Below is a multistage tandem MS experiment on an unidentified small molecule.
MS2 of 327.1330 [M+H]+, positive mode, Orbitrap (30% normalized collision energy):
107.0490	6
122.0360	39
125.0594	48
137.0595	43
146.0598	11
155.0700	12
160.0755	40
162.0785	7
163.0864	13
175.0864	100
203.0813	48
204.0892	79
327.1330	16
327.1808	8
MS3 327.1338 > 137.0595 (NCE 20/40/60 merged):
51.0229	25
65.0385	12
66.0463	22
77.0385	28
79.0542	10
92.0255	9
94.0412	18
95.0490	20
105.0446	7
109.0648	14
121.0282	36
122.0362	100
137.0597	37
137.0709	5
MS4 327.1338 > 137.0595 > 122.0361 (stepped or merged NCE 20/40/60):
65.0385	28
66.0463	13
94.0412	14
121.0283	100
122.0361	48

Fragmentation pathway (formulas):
C18H19N2O4+ -(C10H10N2O2)-> C8H9O2+ -(CH3)-> C7H6O2+
FORMULA	C18H18N2O4
SMILES	N(C(=O)COc1ccccc1OC)c1ccc2c(c1)CC(=O)N2C
